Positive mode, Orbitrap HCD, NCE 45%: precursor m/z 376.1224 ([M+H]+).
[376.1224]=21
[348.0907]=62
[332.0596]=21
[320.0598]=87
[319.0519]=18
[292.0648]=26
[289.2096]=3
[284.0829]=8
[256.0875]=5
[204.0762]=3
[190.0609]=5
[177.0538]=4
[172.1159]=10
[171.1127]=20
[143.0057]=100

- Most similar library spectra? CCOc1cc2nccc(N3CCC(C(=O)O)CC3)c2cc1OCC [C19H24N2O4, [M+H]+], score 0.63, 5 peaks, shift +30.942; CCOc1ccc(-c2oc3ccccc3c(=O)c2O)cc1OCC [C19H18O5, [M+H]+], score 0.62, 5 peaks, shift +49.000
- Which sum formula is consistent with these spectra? C19H19ClFN3O2
- Loss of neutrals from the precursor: C2H4 (ethylene) to 348.0907
- What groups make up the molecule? benzene ring; pyrimidine; aryl fluoride; aryl chloride
- SMILES: c1c(OCC)c(OCC)cc2c(NCc3c(F)cccc3Cl)ncnc12
